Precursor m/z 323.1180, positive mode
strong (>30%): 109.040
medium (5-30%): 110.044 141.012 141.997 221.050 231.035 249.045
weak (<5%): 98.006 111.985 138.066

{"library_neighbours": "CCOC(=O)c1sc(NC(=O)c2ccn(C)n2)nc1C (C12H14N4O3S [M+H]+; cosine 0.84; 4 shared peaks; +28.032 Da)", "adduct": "[M+H]+", "formula": "C14H18N4O3S", "precursor_ion": "C14H19N4O3S+", "fragments": "249.045 C10H9N4O2S+; 231.035 C10H7N4OS+; 221.050 C9H9N4OS+; 141.997 C5H4NO2S+; 109.040 C5H5N2O+", "rdbe": "8", "smiles": "Cc1cc(C(=O)NCc2nc(C(=O)O)cs2)nn1C(C)(C)C", "instrument": "Bruker timsTOF Pro 2", "collision_energy": "40 eV", "ccs": "180.8"}
